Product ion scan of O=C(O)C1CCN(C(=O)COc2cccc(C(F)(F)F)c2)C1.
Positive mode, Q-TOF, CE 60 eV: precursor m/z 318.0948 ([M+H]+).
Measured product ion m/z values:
msms = {145.0267: (100.0, "C7H4F3+"), 128.0710: (9.9, "C6H10NO2+"), 127.0360: 22.8, 114.0553: (5.3, "C5H8NO2+"), 112.0764: (29.4, "C6H10NO+"), 95.0297: 8.4, 70.0658: (5.7, "C4H8N+")}
